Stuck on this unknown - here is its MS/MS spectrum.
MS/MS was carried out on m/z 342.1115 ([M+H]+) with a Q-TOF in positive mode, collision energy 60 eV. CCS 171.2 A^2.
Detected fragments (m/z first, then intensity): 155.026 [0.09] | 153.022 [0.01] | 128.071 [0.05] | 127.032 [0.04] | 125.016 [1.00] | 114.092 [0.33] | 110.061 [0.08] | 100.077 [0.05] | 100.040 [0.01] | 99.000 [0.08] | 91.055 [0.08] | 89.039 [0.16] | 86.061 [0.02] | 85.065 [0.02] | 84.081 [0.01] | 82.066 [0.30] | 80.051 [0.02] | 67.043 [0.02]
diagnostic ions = 125.016 = chlorobenzyl, 91.055 = benzyl/tropylium
formula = C16H20ClNO5
groups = carboxylic acid; amide; methoxy; benzene ring; pyrrolidine; aryl chloride
smiles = C(=O)(Cc1c(Cl)cccc1OC)N1CCCC1(COC)C(=O)O
